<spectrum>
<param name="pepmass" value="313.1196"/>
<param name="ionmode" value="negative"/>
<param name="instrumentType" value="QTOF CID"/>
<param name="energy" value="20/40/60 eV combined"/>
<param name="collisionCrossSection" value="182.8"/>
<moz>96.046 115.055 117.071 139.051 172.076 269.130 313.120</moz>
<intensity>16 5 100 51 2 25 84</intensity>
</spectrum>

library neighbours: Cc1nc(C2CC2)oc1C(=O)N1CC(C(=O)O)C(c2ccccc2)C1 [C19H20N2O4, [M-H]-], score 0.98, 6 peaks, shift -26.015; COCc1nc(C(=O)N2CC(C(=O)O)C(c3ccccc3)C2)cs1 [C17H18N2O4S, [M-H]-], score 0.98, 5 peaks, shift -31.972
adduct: [M-H]-
neutral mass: 314.1267
formula: C17H18N2O4
groups: carboxylic acid; amide; benzene ring; pyrrolidine
smiles: Cc1nc(C)c(C(=O)N2CC(C(=O)O)C(c3ccccc3)C2)o1
